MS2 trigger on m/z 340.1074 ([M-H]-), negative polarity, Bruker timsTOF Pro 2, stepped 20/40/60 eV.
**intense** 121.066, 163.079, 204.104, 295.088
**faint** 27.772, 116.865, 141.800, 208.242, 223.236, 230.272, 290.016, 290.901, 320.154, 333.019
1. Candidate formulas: C15H20ClN3O4 (+1.3 ppm), C11H21F2N5OS2 (-2.6 ppm), C14H15N9S (-7.1 ppm), C13H19ClF3N3O2 (+8.5 ppm), C19H20NO3P (-10.0 ppm); 62 CHNOPSFCl formulas within 10 ppm
2. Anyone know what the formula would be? C15H20ClN3O4
3. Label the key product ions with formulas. 295.088 C14H16ClN2O3-
4. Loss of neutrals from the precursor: CH3NO (formamide (or NH3 + CO)) to 295.088
5. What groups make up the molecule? amide, lactam, alcohol, methoxy, pyridine, aryl chloride
6. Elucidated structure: COc1ncc(CNC(=O)CN2CCCCC(O)C2=O)cc1Cl
